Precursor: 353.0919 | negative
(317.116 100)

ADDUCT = [M+Cl]-
CANDIDATE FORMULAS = C17H14N6O (-1.3 ppm), C19H17F3O (-2.0 ppm), C8H23ClN6O3S (-5.0 ppm); 28 CHNOPSFCl formulas within 5 ppm
FORMULA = C17H14N6O
RDBE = 14
SMILES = O=C(NCc1nc2ccccc2[nH]1)c1cc(-c2ccncc2)n[nH]1
INSTRUMENT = Orbitrap ID-X
COLLISION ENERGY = NCE 20
